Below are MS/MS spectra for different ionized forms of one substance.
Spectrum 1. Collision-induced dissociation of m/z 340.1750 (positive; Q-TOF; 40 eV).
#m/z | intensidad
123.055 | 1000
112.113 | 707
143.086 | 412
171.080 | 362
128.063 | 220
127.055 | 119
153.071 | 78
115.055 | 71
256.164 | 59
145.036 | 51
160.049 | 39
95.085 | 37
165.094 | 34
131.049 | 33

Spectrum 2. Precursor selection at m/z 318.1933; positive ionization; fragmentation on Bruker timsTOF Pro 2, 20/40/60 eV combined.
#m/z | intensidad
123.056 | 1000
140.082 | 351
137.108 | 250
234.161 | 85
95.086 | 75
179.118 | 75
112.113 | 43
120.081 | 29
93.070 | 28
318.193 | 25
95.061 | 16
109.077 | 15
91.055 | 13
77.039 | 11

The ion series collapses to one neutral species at 317.1858 from 340.1750 as [M+Na]+, 317.1860 from 318.1933 as [M+H]+.
FORMULA: C16H23N5O2
FRAGMENTS: from the [M+H]+ precursor, 234.161 C13H20N3O+; 140.082 C6H10N3O+; 137.108 C8H13N2+; 123.056 C6H7N2O+; 95.086 C7H11+
SMILES: Cc1nc(C2(NC(=O)c3n[nH]c(C)c3C)CCCCCC2)no1
